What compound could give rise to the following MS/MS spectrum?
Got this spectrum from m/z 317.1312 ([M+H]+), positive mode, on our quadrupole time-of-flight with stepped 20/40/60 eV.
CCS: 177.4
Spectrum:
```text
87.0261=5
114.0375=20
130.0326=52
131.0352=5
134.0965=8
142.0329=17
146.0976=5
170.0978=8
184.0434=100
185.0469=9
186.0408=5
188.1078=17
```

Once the [M+H]+ adduct is accounted for, M = 317.1312 - 1.0073 = 316.1239 Da.
Candidates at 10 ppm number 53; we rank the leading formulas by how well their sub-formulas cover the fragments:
C17H20N2O2S -2.0 ppm, 96%
C10H17FN8OS +2.9 ppm, 94%
C14H18F2N2O4 +1.5 ppm, 93%
C14H21FN2O3S -5.6 ppm, 93%
C12H15F3N6O -6.4 ppm, 85%
Equal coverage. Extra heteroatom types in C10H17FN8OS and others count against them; C17H20N2O2S stands (-2.0 ppm, RDBE 9).
Interpretation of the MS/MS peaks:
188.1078 C12H14NO+, loss of C5H7NOS
184.0434 C8H10NO2S+, loss of C9H11N
170.0978 C12H12N+, loss of C5H9NO2S
142.0329 C6H8NOS+, loss of C11H13NO
134.0965 C9H12N+, loss of C8H9NO2S
130.0326 C5H8NOS+, loss of C12H13NO
114.0375 C5H8NS+, loss of C12H13NO2
Bond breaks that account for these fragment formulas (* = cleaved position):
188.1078 *CCC(=O)Nc1ccc2c(c1)CCC2
184.0434 *C(=O)CCn1c(C)c(C)sc1=O
142.0329 *Cn1c(C)c(C)sc1=O
134.0965 *Nc1ccc2c(c1)CCC2
ID: C(=O)(CCn1c(C)c(C)sc1=O)Nc1ccc2c(c1)CCC2  FORMULA: C17H20N2O2S
